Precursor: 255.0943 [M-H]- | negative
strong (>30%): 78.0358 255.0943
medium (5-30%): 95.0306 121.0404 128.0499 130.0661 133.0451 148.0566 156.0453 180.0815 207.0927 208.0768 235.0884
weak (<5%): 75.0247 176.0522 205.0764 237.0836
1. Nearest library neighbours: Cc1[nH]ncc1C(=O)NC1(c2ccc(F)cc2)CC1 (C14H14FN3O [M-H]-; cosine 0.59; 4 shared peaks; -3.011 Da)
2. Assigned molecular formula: C15H13FN2O
3. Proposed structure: O=C(NC1CC1c1ccccc1F)c1ccncc1
4. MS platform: Bruker timsTOF Pro 2
5. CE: 20/40/60 eV combined
6. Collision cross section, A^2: 160.5
